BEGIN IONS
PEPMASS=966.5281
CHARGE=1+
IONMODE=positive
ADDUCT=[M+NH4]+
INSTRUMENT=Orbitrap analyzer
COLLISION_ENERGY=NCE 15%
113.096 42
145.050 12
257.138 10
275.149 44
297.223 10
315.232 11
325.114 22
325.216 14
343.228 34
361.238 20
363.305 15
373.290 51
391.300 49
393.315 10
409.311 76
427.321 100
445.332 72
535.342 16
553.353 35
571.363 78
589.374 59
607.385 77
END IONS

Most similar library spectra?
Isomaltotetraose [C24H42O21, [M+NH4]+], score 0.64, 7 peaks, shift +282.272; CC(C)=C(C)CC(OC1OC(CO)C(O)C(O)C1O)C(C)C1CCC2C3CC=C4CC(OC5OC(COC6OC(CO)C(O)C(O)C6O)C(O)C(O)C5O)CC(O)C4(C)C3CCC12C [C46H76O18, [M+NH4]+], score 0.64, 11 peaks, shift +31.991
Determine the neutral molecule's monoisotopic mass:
948.4930
Predicted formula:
C46H76O20
Structure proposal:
CC(C)=C(C)CC(O)C(C)C1CCC2C3C4OC4C4(O)CC(OC5OC(CO)C(OC6OC(CO)C(OC7OC(CO)C(O)C(O)C7O)C(O)C6O)C(O)C5O)CC(O)C4(C)C3CCC12C
